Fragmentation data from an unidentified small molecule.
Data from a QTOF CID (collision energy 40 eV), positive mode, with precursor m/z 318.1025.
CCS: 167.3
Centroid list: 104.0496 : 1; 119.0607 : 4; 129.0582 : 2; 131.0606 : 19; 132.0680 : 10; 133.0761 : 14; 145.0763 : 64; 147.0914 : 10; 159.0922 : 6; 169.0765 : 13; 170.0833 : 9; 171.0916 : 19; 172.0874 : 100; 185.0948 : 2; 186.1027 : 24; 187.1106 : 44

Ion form [M+H]+; neutral M computed as 318.1025 - 1.0073 = 317.0952.
Elemental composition C14H15N5O2S (+1.8 ppm, RDBE 10), picked from 56 formulas within 10 ppm.
Interpretation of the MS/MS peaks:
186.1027 C11H12N3+, loss of C3H4N2O2S
172.0874 C10H10N3+, loss of C4H6N2O2S
171.0916 C11H11N2+, loss of C3H5N3O2S
169.0765 C11H9N2+, loss of C3H7N3O2S
159.0922 C10H11N2+, loss of C4H5N3O2S
Parts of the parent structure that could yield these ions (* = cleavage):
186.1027 *Nc1ccccc1-n1nc(C)cc1C
171.0916 *c1ccccc1-n1nc(C)cc1C
169.0765 *c1ccccc1-n1nc(C)cc1C
Annotation: Cc1cc(C)n(-c2ccccc2NS(=O)(=O)c2cn[nH]c2)n1, C14H15N5O2S
